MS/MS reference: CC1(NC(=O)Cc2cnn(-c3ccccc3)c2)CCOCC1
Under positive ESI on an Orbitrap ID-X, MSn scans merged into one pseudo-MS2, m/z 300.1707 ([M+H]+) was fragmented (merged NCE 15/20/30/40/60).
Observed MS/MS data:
pk 51.0230 4 | pk 54.0338 4 | pk 55.0417 3 | pk 77.0386 12 | pk 95.0491 12 | pk 103.0542 5 | pk 104.0495 8 | pk 117.0573 6
pk 128.0495 8 | pk 130.0651 18 | pk 140.0495 4 | pk 157.0760 74 | pk 185.0710 9 | pk 202.0976 100 | pk 300.1712 18
